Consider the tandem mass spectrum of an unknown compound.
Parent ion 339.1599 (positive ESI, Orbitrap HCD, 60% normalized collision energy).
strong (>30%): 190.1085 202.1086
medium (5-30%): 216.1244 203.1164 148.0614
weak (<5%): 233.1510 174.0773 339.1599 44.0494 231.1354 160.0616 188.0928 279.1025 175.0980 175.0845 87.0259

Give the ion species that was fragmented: [M+H]+. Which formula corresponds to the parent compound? C14H22N6O2S. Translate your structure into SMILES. CCCS(=O)(=O)NCCn1ncc2c(N3CCCC3)ncnc21.
